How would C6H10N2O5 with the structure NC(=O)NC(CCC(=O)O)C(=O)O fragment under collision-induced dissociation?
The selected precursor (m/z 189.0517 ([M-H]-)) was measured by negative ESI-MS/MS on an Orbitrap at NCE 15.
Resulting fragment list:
W (<5%):
102.0555 [C4H8NO2-],189.0509 [C6H9N2O5-]
M (5-30%):
128.0348 [C5H6NO3-]
S (>30%):
146.0453 [C5H8NO4-]
